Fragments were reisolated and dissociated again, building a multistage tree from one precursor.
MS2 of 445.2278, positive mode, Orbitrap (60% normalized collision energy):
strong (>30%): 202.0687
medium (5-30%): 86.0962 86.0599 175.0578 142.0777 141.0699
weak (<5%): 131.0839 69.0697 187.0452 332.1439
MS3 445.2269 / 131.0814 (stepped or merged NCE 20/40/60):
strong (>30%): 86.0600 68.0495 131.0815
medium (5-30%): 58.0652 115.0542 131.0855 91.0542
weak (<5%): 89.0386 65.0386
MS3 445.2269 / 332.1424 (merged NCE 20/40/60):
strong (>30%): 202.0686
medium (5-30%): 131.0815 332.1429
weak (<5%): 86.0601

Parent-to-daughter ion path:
C23H33N4O3S+, minus C18H22N2OS gives C5H11N2O2+
C23H33N4O3S+, minus C6H11NO gives C17H22N3O2S+
What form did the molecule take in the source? [M+H]+
Which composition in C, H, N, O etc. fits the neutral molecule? C23H32N4O3S
Top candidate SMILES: Cc1ncsc1-c1ccc(C(C)NC(=O)C2CC(O)CN2C(=O)C(N)C(C)(C)C)cc1
Give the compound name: E3 ligase Ligand 1A
